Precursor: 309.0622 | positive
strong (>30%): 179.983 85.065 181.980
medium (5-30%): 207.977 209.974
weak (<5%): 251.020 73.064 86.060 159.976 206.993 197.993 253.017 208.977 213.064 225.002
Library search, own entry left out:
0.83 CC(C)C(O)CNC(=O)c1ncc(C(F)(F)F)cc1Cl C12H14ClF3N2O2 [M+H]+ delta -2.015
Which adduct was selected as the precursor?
[M+H]+
Which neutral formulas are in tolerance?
C12H9FN4O5 (-2.5 ppm), C12H12ClF3N2O2 (+3.2 ppm), C6H15Cl2FN6O3 (-5.7 ppm); 73 CHNOPSFCl formulas within 10 ppm
Suggest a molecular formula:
C12H12ClF3N2O2
Major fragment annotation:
251.020 C9H7ClF3N2O+; 207.977 C7H2ClF3NO+; 179.983 C6H2ClF3N+; 85.065 C5H9O+; 73.064 C4H9O+
Neutral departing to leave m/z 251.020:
C3H6O
Tentative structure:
COC1(C)CC1NC(=O)c1ncc(C(F)(F)F)cc1Cl
MS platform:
Bruker timsTOF Pro 2
Energy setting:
40 eV
Collision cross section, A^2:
160.2
